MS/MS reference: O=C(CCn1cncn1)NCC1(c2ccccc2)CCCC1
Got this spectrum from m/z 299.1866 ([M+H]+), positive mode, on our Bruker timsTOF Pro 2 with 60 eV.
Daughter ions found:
> 30 % | 91.055
5–30 % | 117.071 / 81.070 / 72.045
≤ 5 % | 115.055 / 79.054 / 65.039
